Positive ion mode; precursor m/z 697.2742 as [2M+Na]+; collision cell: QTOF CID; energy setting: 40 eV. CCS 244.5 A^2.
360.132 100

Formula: C19H19N3O3
Fragments: 360.132 C19H19N3NaO3+
